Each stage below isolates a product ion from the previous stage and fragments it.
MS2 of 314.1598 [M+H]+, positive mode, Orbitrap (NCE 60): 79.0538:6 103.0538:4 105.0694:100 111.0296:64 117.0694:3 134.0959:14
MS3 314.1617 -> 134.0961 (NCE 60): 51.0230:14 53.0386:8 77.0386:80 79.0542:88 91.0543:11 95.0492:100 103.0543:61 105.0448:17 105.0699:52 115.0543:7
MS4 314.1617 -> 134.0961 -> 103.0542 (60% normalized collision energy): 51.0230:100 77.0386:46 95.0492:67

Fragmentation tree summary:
C16H20N5O2+ -(C7H8N4O2)-> C9H12N+ -(CH5N)-> C8H7+
{"formula": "C16H19N5O2", "smiles": "CC(C)n1ncnc1N1C(=O)CN(CCc2ccccc2)C1=O", "name": "1-(2-phenylethyl)-3-[1-(propan-2-yl)-1H-1,2,4-triazol-5-yl]imidazolidine-2,4-dione"}
